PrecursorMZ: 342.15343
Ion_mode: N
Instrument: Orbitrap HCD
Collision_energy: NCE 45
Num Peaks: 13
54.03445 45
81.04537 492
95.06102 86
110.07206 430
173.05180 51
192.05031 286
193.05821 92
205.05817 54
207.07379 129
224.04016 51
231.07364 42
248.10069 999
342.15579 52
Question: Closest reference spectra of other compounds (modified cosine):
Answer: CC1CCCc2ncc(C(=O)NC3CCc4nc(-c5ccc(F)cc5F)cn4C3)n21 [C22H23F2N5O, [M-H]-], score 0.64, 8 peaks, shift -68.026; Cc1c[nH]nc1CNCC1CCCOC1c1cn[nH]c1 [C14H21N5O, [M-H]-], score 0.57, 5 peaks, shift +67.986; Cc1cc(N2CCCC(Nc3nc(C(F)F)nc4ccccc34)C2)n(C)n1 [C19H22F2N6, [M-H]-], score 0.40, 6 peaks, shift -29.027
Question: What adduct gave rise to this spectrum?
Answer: [M-H]-
Question: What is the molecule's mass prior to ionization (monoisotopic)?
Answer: 343.1609
Question: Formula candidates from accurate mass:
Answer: C14H24F3NO5 (+0.1 ppm), C18H19F2N5 (-0.4 ppm), C14H31Cl2N3S (-2.5 ppm), C14H28Cl2FN3O (+4.0 ppm), C11H26ClN5O5 (-4.5 ppm); 22 CHNOPSFCl formulas within 5 ppm
Question: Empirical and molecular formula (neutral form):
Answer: C18H19F2N5
Question: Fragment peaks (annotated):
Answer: 248.10069 C13H12F2N3-; 207.07379 C11H9F2N2-; 205.05817 C11H7F2N2-; 193.05821 C10H7F2N2-; 192.05031 C10H6F2N2-; 110.07206 C5H8N3-; 95.06102 C5H7N2-; 81.04537 C4H5N2-
Question: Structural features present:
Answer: secondary amine; benzene ring; imidazole; pyrazole; aryl fluoride
Question: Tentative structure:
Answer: Cc1cn[nH]c1CNC1CCc2nc(-c3ccc(F)cc3F)cn2C1
